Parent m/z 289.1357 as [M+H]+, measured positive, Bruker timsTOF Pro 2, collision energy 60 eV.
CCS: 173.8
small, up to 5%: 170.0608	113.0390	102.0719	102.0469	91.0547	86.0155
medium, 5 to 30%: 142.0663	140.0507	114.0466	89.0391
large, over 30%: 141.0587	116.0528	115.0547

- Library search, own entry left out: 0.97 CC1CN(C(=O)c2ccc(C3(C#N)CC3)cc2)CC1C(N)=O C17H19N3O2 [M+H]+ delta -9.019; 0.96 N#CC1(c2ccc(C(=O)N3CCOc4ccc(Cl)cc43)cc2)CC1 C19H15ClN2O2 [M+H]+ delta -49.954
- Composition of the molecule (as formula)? C16H17FN2O2
- Calculated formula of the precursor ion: C16H18FN2O2+
- Molecular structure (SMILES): N#CC1(c2ccc(C(=O)N3CC(F)CC3CO)cc2)CC1
- Putative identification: 1-{4-[(2S,4S)-4-fluoro-2-(hydroxymethyl)pyrrolidine-1-carbonyl]phenyl}cyclopropane-1-carbonitrile
